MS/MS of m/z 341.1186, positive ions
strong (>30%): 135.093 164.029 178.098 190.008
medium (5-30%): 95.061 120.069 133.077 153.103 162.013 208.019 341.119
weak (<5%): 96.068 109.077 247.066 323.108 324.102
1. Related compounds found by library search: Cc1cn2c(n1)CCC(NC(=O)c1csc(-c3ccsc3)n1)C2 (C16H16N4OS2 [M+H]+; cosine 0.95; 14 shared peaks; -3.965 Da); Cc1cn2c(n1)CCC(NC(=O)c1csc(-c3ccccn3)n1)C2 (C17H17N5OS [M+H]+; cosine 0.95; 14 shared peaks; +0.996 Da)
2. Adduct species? [M+H]+
3. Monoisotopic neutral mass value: 340.1106
4. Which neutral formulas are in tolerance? C18H19F3OS (+1.3 ppm), C16H16N6OS (+2.0 ppm), C13H14F2N6O3 (+5.2 ppm); 82 CHNOPSFCl formulas within 10 ppm
5. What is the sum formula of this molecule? C16H16N6OS
6. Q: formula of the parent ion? C16H17N6OS+
7. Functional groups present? amide, imidazole, thiazole, pyrimidine
8. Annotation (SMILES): Cc1cn2c(n1)CCC(NC(=O)c1csc(-c3ncccn3)n1)C2
9. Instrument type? Bruker timsTOF Pro 2
10. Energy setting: 40 eV
11. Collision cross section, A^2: 184.1
